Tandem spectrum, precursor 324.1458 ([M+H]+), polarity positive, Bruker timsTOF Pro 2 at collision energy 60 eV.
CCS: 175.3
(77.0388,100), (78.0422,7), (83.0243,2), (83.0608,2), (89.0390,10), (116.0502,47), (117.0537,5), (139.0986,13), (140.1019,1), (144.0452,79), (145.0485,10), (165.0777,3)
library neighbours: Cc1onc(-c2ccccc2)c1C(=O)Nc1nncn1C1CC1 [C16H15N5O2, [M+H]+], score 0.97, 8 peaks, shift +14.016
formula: C17H17N5O2
diagnostic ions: 77.0388 = phenyl
name: N-(5-cyclopropyl-4-methyl-4H-1,2,4-triazol-3-yl)-5-methyl-3-phenyl-1,2-oxazole-4-carboxamide
smiles: Cc1onc(-c2ccccc2)c1C(=O)Nc1nnc(C2CC2)n1C
